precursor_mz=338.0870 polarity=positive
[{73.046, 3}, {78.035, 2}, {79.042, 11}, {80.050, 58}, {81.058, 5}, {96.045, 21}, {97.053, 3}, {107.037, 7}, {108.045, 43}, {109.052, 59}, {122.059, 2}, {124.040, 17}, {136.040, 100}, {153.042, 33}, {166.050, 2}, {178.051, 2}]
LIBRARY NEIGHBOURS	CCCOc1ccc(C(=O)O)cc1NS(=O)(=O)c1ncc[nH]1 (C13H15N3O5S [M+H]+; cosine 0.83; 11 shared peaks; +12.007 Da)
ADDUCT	[M+H]+
FORMULA	C13H17F2NO5S
SMILES	O=S(=O)(CCC(C)(F)F)Nc1ccc(C(=O)OCC)cc1O
INSTRUMENT	Bruker timsTOF Pro 2
COLLISION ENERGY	60 eV
CCS	244.4
